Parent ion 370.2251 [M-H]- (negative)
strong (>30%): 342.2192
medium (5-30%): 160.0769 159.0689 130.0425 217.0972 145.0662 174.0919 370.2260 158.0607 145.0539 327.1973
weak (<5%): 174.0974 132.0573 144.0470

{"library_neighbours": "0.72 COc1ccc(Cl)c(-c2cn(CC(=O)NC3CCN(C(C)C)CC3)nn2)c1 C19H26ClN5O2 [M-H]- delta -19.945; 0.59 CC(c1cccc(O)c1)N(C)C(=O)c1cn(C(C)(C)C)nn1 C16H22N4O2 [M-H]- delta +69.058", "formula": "C20H29N5O2", "fragments": "159.0689 C8H7N4-, 145.0539 C7H5N4-", "smiles": "COc1ccc(C)c(-c2cn(CC(=O)NC3CCN(C(C)C)CC3)nn2)c1", "instrument": "Bruker timsTOF Pro 2", "collision_energy": "stepped 20/40/60 eV", "ccs": "202.9"}
